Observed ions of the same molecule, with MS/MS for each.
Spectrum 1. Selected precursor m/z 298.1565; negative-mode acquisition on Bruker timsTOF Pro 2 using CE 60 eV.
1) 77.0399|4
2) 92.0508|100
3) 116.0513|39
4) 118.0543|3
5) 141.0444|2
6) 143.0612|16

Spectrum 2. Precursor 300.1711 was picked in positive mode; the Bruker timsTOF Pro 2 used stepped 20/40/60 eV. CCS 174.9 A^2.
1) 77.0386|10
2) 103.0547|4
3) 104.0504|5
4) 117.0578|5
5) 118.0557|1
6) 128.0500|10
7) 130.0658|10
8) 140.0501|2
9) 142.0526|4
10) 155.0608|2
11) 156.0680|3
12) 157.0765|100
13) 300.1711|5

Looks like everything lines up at 299.1638 from 298.1565 as [M-H]-, 299.1638 from 300.1711 as [M+H]+ neutral.
{"formula": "C17H21N3O2", "fragments": "from the [M+H]+ precursor, 157.0765 C10H9N2+; 142.0526 C9H6N2+; 128.0500 C9H6N+; 104.0504 C7H6N+; 77.0386 C6H5+", "smiles": "CC1C(C(=O)O)CCCN1Cc1cnn(-c2ccccc2)c1"}
